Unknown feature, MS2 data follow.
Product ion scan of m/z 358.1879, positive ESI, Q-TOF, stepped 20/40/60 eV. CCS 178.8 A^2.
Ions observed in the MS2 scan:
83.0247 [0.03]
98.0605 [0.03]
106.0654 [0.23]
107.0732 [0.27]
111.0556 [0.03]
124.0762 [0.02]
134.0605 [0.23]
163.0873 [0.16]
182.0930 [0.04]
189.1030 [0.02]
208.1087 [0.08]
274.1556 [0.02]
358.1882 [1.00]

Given [M+H]+, one obtains M = 358.1879 - 1.0073 = 357.1806 Da.
There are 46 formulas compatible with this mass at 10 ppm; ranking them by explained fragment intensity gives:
C18H23N5O3 +1.5 ppm, 100%
C15H24FN5O4 -1.7 ppm, 100%
C13H24ClN9O +3.9 ppm, 100%
C12H24N9O2P +4.4 ppm, 100%
Parsimony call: C18H23N5O3 (+1.5 ppm, RDBE 10) beats C15H24FN5O4, which covers the fragments equally but needs more heteroatom kinds.
Product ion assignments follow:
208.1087 C10H14N3O2+, loss of C8H10N2O
163.0873 C9H11N2O+, loss of C9H13N3O2
134.0605 C8H8NO+, loss of C10H16N4O2
107.0732 C7H9N+, loss of C11H15N4O3
106.0654 C7H8N+, loss of C11H16N4O3
Hence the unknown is O1CCN(C2CN(C(=O)Cc3cccnc3C)C2)CC1c1nc(C)no1, corresponding to C18H23N5O3.
Note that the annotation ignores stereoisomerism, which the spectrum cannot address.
